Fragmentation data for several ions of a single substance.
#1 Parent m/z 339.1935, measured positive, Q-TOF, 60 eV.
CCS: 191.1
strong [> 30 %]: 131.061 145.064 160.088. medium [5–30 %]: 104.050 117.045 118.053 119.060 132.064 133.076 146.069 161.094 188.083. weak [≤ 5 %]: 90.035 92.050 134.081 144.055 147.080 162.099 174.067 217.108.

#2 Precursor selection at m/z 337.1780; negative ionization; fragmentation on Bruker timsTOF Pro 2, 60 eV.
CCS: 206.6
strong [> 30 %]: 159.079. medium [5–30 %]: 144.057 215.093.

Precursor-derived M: 338.1862 from 339.1935 as [M+H]+, 338.1853 from 337.1780 as [M-H]-.
Formula	C18H22N6O
Fragments	from the [M+H]+ precursor, 188.083 C10H10N3O+, 160.088 C9H10N3+, 133.076 C8H9N2+, 131.061 C8H7N2+, 104.050 C7H6N+
Smiles	N(C)(C)c1nc2cc(C(=O)N3CCCCC3c3cc[nH]n3)ccc2[nH]1
